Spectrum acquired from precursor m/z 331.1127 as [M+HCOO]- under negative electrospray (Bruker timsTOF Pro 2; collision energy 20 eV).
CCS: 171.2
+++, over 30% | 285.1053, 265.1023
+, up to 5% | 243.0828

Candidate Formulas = C13H16F2N2O3 (+5.6 ppm), C8H14F4N6O (-7.1 ppm), C18H19ClO (+7.2 ppm); 34 CHNOPSFCl formulas within 10 ppm
Formula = C13H16F2N2O3
Fragments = 285.1053 C13H15F2N2O3-
Smiles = C1CC(C(=O)NCc2ccc(C(N)=O)o2)CC(F)(F)C1
